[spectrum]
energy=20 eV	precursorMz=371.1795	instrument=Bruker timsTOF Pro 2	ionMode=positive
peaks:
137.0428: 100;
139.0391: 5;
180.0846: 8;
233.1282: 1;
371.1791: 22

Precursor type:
[M+H]+
Formulas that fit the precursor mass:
C18H27FN2O3S (-1.1 ppm), C19H20F2N6 (+1.3 ppm), C21H26N2O2S (+2.0 ppm); 76 CHNOPSFCl formulas within 10 ppm
Best-fit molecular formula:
C21H26N2O2S
Fragment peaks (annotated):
180.0846 C10H14NS+, 137.0428 C8H9S+
Detected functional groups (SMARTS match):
amide, methoxy, tertiary amine, thioether, benzene ring
Candidate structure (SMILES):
COc1ccc2c(c1)CCCN2C(=O)CN(C)Cc1ccc(SC)cc1
